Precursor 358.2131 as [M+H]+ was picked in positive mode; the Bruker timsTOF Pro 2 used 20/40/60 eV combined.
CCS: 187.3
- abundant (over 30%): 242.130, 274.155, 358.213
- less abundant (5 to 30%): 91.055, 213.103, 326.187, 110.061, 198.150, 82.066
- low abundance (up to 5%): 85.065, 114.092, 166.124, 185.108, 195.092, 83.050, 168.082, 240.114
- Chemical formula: C20H27N3O3
- Assigned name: 1-[4-(3-benzyl-1,2,4-oxadiazol-5-yl)-4-methoxypiperidin-1-yl]-2-methylbutan-1-one
- Structure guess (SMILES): CCC(C)C(=O)N1CCC(OC)(c2nc(Cc3ccccc3)no2)CC1
